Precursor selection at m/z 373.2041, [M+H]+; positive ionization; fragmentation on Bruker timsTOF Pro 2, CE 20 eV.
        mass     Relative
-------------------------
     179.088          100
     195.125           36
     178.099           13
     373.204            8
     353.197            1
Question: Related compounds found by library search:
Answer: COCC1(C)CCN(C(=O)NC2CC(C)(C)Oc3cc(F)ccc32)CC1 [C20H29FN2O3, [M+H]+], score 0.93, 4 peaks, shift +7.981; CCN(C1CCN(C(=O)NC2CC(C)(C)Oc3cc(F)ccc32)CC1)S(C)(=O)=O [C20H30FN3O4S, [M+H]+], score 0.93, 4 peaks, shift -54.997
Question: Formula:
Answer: C20H25FN4O2
Question: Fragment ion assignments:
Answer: 179.088 C11H12FO+
Question: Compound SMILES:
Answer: CC1(C)CC(NC(=O)N2CCC(c3cn[nH]c3)CC2)c2ccc(F)cc2O1
Question: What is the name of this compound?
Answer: N-(7-fluoro-2,2-dimethyl-3,4-dihydro-2H-1-benzopyran-4-yl)-4-(1H-pyrazol-4-yl)piperidine-1-carboxamide
